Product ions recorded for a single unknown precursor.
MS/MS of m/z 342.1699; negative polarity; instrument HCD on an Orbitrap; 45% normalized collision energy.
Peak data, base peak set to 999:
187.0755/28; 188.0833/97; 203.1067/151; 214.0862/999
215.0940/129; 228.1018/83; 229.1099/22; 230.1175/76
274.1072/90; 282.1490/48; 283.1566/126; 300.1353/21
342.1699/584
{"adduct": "[M-H]-", "formula": "C20H25NO4", "class": "Anisoles", "smiles": "COc1ccc(C2(C#N)CCC(C(=O)O)CC2)cc1OC1CCCC1", "name": "Cilomilast"}
